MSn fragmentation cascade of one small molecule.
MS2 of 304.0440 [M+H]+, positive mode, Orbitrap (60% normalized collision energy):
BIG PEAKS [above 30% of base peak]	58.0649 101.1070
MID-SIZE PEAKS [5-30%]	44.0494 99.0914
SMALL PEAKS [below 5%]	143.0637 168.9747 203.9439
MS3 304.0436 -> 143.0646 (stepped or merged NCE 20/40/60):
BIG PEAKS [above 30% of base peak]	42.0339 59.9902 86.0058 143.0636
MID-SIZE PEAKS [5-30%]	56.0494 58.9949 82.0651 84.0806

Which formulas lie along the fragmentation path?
C12H16Cl2N3S+ -(C6H5Cl2N)-> C6H11N2S+
{"formula": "C12H15Cl2N3S", "smiles": "CN1CCN(C(=S)Nc2ccc(Cl)c(Cl)c2)CC1"}
